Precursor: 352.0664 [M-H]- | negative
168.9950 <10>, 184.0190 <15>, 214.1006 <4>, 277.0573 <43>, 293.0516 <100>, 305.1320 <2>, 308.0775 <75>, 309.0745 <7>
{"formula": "C16H16FNO5S", "precursor_ion": "C16H15FNO5S-", "name": "2-{3-[(2-fluoro-5-methylphenyl)sulfamoyl]-4-methoxyphenyl}acetic acid", "smiles": "COc1ccc(CC(=O)O)cc1S(=O)(=O)Nc1cc(C)ccc1F", "instrument": "Bruker timsTOF Pro 2", "collision_energy": "20 eV", "ccs": "183.0"}
